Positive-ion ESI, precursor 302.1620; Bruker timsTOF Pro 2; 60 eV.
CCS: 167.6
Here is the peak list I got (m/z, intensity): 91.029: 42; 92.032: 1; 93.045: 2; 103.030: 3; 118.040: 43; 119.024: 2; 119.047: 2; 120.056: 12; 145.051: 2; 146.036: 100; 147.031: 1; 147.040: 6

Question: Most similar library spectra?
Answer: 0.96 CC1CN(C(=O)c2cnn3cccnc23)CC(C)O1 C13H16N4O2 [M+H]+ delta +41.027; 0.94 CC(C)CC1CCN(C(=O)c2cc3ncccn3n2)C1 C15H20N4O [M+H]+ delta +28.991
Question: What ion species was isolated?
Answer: [M+H]+
Question: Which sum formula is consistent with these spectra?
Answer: C15H19N5O2
Question: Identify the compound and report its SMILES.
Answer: c12cccnn1c(C(=O)NC1C(=O)NCC1(CC)CC)cn2
